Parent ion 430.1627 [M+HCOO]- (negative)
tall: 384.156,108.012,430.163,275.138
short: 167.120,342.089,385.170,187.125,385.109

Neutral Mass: 385.1647
Formula: C15H26F3N3O3S
Precursor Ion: C16H27F3N3O5S-
Smiles: CN(C)S(=O)(=O)C1CN(C(=O)NCC2CC(C)(C)C2)CC1C(F)(F)F
Instrument: Bruker timsTOF Pro 2
Collision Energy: 20 eV
Ccs: 193.1
